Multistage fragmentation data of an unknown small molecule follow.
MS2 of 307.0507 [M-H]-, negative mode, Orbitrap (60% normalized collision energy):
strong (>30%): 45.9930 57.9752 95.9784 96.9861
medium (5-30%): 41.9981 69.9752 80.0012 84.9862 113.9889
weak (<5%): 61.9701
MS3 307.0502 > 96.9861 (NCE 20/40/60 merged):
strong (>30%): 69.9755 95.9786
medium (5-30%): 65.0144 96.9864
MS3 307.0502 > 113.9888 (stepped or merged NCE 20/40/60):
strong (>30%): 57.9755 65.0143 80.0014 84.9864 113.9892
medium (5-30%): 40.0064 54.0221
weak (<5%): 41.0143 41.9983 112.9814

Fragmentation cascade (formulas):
C12H11N4O4S- -(C9H10N2O4)-> C3HN2S-
C12H11N4O4S- -(C9H9N2O3)-> C3H2N2OS-
Question: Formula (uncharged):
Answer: C12H12N4O4S
Question: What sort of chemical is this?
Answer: Organoheterocyclic compounds > Azoles > Thiazoles
Question: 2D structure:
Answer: COc1ccc(CNC(=O)Nc2ncc([N+](=O)[O-])s2)cc1
Question: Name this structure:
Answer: AR-A014418
